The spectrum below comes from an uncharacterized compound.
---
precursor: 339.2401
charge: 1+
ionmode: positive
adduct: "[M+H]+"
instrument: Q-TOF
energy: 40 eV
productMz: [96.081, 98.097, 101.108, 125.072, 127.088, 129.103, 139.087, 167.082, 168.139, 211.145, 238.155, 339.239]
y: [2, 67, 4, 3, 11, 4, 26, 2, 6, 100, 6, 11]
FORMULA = C17H30N4O3
NAME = 4-methyl-3-oxo-N-{1-[(oxolan-3-yl)methyl]piperidin-4-yl}-1,4-diazepane-1-carboxamide
SMILES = CN1CCCN(C(=O)NC2CCN(CC3CCOC3)CC2)CC1=O
